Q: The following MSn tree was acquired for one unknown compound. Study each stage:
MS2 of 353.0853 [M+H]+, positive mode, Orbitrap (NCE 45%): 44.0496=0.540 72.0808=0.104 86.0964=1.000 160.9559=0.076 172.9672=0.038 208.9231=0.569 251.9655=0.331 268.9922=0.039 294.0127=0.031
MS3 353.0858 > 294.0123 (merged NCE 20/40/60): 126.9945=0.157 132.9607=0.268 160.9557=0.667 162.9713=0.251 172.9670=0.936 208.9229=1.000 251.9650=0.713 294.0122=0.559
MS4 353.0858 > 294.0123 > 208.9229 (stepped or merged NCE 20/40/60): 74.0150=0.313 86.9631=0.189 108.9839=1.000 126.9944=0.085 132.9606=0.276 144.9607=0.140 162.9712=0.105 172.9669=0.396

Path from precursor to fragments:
C14H23Cl2N2O2S+ -(C3H9N)-> C11H14Cl2NO2S+ -(C5H11N)-> C6H3Cl2O2S+
{"formula": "C14H22Cl2N2O2S", "smiles": "CC(C)NCCN(C(C)C)S(=O)(=O)c1ccc(Cl)cc1Cl"}
